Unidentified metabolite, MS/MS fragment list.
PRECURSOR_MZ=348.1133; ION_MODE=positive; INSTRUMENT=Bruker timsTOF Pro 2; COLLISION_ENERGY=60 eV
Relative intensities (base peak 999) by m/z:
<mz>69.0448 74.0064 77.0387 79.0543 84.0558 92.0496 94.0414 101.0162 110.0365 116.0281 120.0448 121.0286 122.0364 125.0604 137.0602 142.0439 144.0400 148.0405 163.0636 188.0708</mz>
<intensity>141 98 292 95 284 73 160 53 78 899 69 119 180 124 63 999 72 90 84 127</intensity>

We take [M+H]+, so the intact neutral weighs 348.1133 - 1.0073 = 347.1060 Da.
With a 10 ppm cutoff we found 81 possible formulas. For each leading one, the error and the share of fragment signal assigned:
C12H18FN5O4S -1.0 ppm, 100%
C10H12F3N9O2 -1.7 ppm, 98%
C15H17N5O3S +2.3 ppm, 100%
C13H22N3O4PS -2.4 ppm, 100%
Result: C15H17N5O3S (+2.3 ppm, RDBE 10). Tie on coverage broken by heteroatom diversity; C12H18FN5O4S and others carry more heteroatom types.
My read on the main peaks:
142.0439 C5H8N3S+, loss of C10H10N2O3
116.0281 C3H6N3S+, loss of C12H12N2O3
84.0558 C3H6N3+, loss of C12H12N2O3S
77.0387 C6H5+, loss of C9H13N5O3S; phenyl
69.0448 C3H5N2+, loss of C12H13N3O3S
Rough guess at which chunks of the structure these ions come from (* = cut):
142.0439 *C(C)Sc1nncn1C
116.0281 *Sc1nncn1C
84.0558 *c1nncn1C
The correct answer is 3-(3,4-dimethoxyphenyl)-5-{1-[(4-methyl-4H-1,2,4-triazol-3-yl)sulfanyl]ethyl}-1,2,4-oxadiazole, C15H17N5O3S, SMILES COc1ccc(-c2noc(C(C)Sc3nncn3C)n2)cc1OC.
